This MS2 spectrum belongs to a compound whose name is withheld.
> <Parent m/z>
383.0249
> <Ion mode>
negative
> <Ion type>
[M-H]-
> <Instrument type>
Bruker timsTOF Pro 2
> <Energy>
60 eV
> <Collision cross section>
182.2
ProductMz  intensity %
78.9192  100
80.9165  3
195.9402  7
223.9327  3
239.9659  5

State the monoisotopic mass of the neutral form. 384.0321. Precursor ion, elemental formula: C15H16BrN2O5-. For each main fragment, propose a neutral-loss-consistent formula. 239.9659 C9H7BrNO2-; 195.9402 C7H3BrNO-; 78.9192 Br-. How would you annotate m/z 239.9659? C9H7BrNO2-. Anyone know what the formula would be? C15H17BrN2O5. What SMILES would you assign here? c1(Br)ccc(C(=O)OC)c(NC(=O)COC2CN(C(C)=O)C2)c1.
